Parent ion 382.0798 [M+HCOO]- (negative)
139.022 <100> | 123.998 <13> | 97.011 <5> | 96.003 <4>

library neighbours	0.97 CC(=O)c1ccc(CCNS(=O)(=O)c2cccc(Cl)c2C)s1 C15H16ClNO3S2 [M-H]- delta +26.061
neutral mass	337.0806
formula	C16H19NO3S2
fragments	97.011 C5H5S-; 96.003 C5H4S-
smiles	CC(=O)c1ccc(CCNS(=O)(=O)Cc2cccc(C)c2)s1
name	N-(2-(5-acetylthiophen-2-yl)ethyl)-1-(m-tolyl)methanesulfonamide
instrument	Orbitrap ID-X
collision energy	NCE 60
